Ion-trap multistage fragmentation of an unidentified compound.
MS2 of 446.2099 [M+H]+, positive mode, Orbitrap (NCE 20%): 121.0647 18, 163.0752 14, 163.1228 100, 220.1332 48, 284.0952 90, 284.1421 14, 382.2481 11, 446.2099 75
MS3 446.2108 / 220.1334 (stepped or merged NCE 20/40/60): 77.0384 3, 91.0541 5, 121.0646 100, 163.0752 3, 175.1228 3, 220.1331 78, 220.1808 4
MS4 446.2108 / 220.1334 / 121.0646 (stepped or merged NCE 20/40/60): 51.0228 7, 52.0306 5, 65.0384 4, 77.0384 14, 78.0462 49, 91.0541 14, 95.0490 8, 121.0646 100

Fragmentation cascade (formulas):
C23H32N3O4S+, minus C10H14N2O2S gives C13H18NO2+, minus C5H9NO gives C8H9O+
{"formula": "C23H31N3O4S", "smiles": "O=C(CCc1ccc(OC)cc1)NCCCS(=O)(=O)N1CCN(c2ccccc2)CC1"}
